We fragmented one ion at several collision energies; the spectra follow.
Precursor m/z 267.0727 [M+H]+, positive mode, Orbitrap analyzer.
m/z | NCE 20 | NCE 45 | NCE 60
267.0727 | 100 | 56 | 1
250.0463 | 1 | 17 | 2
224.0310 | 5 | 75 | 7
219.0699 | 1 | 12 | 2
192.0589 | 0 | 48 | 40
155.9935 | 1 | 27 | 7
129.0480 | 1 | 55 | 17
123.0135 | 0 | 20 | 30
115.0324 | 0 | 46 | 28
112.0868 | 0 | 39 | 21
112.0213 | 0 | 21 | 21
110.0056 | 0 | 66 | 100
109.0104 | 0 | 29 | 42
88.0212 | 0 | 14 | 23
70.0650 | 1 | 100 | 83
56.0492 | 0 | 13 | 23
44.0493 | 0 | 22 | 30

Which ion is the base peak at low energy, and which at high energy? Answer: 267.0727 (C11H15N4S2+) and 110.0056 (C5H4NS+), respectively.
FRAGMENTS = 250.0463 C11H12N3S2+; 224.0310 C9H10N3S2+; 219.0699 C10H11N4S+; 192.0589 C9H10N3S+; 155.9935 C6H6NS2+; 129.0480 C5H9N2S+; 123.0135 C6H5NS+; 115.0324 C4H7N2S+
FORMULA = C11H14N4S2
SMILES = c1csc(C2=NN=C(N3CCNCC3)SC2)c1
NAME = ZERENEX ZXG007313
